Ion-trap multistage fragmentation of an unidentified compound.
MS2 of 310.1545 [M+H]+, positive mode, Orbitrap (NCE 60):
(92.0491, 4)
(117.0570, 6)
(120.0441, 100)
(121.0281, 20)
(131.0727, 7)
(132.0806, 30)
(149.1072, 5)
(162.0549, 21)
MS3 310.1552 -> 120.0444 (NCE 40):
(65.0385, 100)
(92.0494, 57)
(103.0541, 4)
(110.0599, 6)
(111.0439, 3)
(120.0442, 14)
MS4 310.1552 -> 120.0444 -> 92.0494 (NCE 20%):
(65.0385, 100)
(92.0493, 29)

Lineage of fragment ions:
C18H20N3O2+ -(C11H14N2O)-> C7H6NO+ -(CO)-> C6H6N+
Formula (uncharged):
C18H19N3O2
Canonical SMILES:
CC(=O)Nc1ccc(C(=O)NCc2ccc(C3CC3)nc2)cc1
